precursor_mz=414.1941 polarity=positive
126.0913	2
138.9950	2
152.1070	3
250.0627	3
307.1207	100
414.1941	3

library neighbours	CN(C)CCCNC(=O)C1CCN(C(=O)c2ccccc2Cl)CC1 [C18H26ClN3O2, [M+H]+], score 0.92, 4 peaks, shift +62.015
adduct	[M+H]+
formula	C23H28ClN3O2
fragments	307.1207 C16H20ClN2O2+; 152.1070 C9H14NO+
class	Benzene and substituted derivatives / Benzoyl derivatives
smiles	CN(CCCNC(=O)C1CCCN(C(=O)c2cccc(Cl)c2)C1)c1ccccc1
instrument	Orbitrap ID-X
collision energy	30% (normalized)
